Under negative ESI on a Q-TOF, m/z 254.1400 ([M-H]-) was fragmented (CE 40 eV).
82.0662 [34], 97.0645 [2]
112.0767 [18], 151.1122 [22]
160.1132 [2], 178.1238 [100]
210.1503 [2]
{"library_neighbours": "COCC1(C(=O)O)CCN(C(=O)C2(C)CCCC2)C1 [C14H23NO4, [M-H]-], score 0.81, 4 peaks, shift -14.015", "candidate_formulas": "C13H21NO4 (+0.9 ppm), C10H22FNO5 (-3.6 ppm), C14H17N5 (-4.4 ppm); 8 CHNOPSFCl formulas within 10 ppm", "formula": "C13H21NO4", "fragments": "178.1238 C11H16NO-; 151.1122 C10H15O-; 112.0767 C6H10NO-; 82.0662 C5H8N-", "smiles": "COCC1(C(=O)O)CCN(C(=O)C2CCCC2)C1"}
